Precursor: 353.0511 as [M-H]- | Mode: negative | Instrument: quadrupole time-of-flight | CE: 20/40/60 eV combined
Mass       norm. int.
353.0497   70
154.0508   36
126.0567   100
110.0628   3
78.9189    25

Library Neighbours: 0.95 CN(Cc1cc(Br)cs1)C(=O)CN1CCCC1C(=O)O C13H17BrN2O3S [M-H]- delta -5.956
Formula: C15H19BrN2O3
Fragments: 154.0508 C7H8NO3-, 126.0567 C6H8NO2-, 78.9189 Br-
Groups: carboxylic acid, amide, tertiary amine, benzene ring, pyrrolidine, aryl bromide
Smiles: CN(Cc1ccccc1Br)C(=O)CN1CCCC1C(=O)O
